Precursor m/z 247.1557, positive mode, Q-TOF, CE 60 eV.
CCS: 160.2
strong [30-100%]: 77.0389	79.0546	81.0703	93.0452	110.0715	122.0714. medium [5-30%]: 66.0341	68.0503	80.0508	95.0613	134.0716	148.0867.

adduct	[M+H]+
formula	C13H18N4O
rdbe	7
groups	lactam, aniline nitrogen, piperazine, pyrimidine
smiles	Cc1ccnc(N2CC(=O)NC3CCCCC32)n1
